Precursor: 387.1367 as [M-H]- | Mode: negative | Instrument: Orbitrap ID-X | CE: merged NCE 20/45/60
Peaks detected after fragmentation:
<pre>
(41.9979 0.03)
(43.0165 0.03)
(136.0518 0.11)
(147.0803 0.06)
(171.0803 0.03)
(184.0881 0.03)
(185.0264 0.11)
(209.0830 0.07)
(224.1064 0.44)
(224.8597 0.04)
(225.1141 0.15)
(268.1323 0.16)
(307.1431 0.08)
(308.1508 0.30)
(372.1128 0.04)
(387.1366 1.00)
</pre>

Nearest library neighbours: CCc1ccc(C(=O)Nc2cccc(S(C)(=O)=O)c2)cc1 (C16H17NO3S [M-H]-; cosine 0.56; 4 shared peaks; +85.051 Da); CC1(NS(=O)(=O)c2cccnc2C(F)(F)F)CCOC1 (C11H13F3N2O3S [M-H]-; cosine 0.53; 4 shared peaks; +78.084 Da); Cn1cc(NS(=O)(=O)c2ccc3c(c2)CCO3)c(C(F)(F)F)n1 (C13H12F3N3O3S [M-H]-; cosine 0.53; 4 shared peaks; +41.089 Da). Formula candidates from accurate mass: C19H27F2O2PS (+0.6 ppm), C11H23F2N6O5P (+1.1 ppm), C17H25ClF4O3 (+2.9 ppm), C12H20N8O7 (-3.9 ppm), C20H24N2O4S (-4.4 ppm); 61 CHNOPSFCl formulas within 5 ppm. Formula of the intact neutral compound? C20H24N2O4S. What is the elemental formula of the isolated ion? C20H23N2O4S-. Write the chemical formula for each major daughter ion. 372.1128 C19H20N2O4S-; 185.0264 C8H9O3S-; 41.9979 CNO-. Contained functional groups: amide, methoxy, aniline nitrogen, sulfonamide, benzene ring. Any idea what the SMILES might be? COc1c(C)cc(S(=O)(=O)Nc2ccc(CC(=O)NC3CC3)cc2)cc1C.
